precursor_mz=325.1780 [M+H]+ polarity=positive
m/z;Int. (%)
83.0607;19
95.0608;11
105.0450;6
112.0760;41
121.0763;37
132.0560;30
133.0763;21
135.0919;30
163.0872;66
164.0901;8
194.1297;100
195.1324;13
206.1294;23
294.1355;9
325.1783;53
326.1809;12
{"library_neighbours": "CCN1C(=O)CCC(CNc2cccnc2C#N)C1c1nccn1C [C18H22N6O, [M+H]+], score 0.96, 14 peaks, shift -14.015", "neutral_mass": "324.1699", "candidate_formulas": "C17H20N6O (+2.7 ppm), C13H25FN2O6 (+3.3 ppm), C12H26FN4O3P (-6.0 ppm); 35 CHNOPSFCl formulas within 10 ppm", "formula": "C17H20N6O", "smiles": "CN1C(=O)CCC(CNc2cnccc2C#N)C1c1nccn1C", "instrument": "Bruker timsTOF Pro 2", "collision_energy": "20/40/60 eV combined", "ccs": "175.5"}
